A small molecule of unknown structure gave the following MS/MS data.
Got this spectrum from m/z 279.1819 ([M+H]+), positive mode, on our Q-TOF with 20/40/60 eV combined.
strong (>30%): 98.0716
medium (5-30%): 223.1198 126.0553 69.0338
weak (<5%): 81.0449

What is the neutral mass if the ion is [M+H]+? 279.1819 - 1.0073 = 278.1746 Da.
Elemental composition C14H22N4O2 (+1.2 ppm, RDBE 6), picked from 7 formulas within 10 ppm.
How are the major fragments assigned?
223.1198 C10H15N4O2+, loss of butene (C4H8)
126.0553 C6H8NO2+, loss of C8H15N3
98.0716 C4H8N3+, loss of C10H15NO2
81.0449 C4H5N2+, loss of C10H18N2O2
69.0338 C4H5O+, loss of C10H18N4O
Fragments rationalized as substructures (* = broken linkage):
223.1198 *n1nc(C)cc1NC(=O)CNC(=O)C1CC1
126.0553 *C(=O)CNC(=O)C1CC1
98.0716 *Nc1cc(C)nn1*
81.0449 *c1cc(C)nn1*
We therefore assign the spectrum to Cc1cc(NC(=O)CNC(=O)C2CC2)n(C(C)(C)C)n1, a compound of formula C14H22N4O2.
